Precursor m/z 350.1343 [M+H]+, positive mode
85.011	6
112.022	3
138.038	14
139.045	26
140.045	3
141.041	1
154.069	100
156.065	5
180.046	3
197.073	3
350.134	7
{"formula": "C17H20FN3O2S", "precursor_ion": "C17H21FN3O2S+", "fragments": "154.069 C8H12NS+, 139.045 C7H9NS+, 138.038 C7H8NS+", "smiles": "CC(=O)Nc1ccc(F)c(C(=O)NC(C)c2csc(C(C)C)n2)c1", "instrument": "Bruker timsTOF Pro 2", "collision_energy": "stepped 20/40/60 eV", "ccs": "183.2"}
